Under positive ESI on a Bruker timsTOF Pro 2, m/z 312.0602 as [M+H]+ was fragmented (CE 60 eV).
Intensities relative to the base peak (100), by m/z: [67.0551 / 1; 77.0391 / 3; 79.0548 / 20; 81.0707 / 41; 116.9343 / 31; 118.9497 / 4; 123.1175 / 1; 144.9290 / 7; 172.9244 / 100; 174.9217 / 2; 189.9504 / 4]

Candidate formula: C14H18BrNO2
Which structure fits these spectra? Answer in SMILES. CC(NC(=O)c1ccc(Br)o1)C1CC2CCC1C2
